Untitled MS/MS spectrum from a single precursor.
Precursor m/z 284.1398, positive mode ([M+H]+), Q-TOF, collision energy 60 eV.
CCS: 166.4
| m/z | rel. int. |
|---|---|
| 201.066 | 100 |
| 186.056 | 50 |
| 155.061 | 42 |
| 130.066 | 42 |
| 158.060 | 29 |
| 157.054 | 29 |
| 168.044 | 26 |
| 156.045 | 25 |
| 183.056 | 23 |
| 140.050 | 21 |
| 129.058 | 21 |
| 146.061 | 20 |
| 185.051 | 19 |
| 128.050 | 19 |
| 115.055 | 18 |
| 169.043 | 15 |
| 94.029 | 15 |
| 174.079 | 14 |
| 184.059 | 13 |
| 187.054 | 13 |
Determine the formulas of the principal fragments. 158.060 C10H8NO+, 157.054 C10H7NO+, 156.045 C10H6NO+, 146.061 C9H8NO+, 140.050 C10H6N+, 130.066 C9H8N+, 129.058 C9H7N+, 128.050 C9H6N+
Which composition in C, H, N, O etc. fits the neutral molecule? C16H17N3O2
Tentative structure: Cc1ncncc1C(=O)N1CC(C)(C)Oc2ccccc21
Title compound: 2,2-dimethyl-4-(4-methylpyrimidine-5-carbonyl)-3,4-dihydro-2H-1,4-benzoxazine
